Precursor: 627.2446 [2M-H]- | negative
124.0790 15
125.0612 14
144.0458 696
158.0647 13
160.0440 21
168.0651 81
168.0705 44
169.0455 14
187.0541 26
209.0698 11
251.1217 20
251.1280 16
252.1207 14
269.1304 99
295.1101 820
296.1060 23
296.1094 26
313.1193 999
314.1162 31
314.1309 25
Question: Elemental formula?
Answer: C17H18N2O4
Question: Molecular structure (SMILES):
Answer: O=C(NC1CCCC(C(=O)O)C1)c1cc2ccccc2c(=O)[nH]1
Question: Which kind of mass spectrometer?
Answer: Bruker timsTOF Pro 2
Question: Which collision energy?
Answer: 60 eV
Question: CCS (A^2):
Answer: 238.9
